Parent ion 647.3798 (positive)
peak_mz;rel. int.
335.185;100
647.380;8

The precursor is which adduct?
[2M+Na]+
Chemical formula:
C18H24N4O
Instrument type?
Bruker timsTOF Pro 2
Collision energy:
stepped 20/40/60 eV
Collision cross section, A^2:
263.5
